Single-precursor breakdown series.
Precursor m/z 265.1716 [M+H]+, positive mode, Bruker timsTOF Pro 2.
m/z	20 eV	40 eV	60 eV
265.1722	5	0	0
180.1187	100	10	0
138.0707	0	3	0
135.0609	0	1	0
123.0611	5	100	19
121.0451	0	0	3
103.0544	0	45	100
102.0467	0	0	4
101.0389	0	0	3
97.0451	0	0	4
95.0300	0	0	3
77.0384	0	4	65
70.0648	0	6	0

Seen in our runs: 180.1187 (C11H15FN+) tops the low-energy scan, 103.0544 (C8H7+) tops the high-energy scan.
Question: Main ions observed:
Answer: 180.1187 C11H15FN+, 123.0611 C8H8F+, 103.0544 C8H7+, 77.0384 C6H5+
Question: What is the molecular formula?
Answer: C15H21FN2O
Question: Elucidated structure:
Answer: CCC(N)C(=O)N(CCc1cccc(F)c1)C1CC1
